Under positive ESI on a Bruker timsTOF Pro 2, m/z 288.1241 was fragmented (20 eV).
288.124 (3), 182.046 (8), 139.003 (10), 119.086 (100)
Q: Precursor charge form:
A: [M+H]+
Q: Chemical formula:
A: C16H17NO4
Q: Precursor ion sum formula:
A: C16H18NO4+
Q: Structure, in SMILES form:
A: c1(C(=O)N(C)Cc2cc(C)ccc2C)cc(C(=O)O)co1
